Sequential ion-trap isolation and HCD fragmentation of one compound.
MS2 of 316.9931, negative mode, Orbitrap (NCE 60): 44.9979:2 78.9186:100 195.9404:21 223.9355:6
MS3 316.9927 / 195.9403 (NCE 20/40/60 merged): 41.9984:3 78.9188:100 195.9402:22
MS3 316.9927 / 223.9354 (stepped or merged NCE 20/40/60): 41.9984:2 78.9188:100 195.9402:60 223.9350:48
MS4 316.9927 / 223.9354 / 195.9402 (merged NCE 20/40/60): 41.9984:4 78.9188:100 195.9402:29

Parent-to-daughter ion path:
C14H10BrN2O2-, minus C7H7NO gives C7H3BrNO-
C14H10BrN2O2-, minus C6H7N gives C8H3BrNO2-, minus CO gives C7H3BrNO-
ADDUCT	[M-H]-
FORMULA	C14H11BrN2O2
CLASS	Indoles and derivatives / Indolines
SMILES	O=C1Nc2ccc(Br)cc2C1(O)Cc1ccccn1
